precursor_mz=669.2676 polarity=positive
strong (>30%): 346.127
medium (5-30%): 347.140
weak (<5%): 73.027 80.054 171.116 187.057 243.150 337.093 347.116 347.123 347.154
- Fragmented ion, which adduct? [2M+Na]+
- Chemical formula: C17H17N5O2
- Identify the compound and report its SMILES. Cc1onc(-c2ccccc2)c1C(=O)Nc1nnc(C2CC2)n1C
- Instrument: Bruker timsTOF Pro 2
- Energy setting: stepped 20/40/60 eV
- CCS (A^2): 263.7
